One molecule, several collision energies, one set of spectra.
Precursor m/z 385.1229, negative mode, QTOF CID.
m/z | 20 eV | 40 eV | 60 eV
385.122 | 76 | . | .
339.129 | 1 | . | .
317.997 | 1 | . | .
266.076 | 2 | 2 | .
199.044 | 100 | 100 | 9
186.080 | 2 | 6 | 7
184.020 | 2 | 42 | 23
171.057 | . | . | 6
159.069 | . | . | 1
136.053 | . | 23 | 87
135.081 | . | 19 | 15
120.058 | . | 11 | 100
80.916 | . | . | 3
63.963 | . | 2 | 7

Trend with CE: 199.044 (C9H11O3S-) dominant early, 120.058 (C8H8O-) dominant late.
ADDUCT: [M-H]-
FRAGMENTS: 199.044 C9H11O3S-; 135.081 C9H11O-; 120.058 C8H8O-
FORMULA: C20H22N2O4S
SMILES: CCc1cc(=O)c2cc(NS(=O)(=O)c3cc(C)c(OC)c(C)c3)ccc2[nH]1
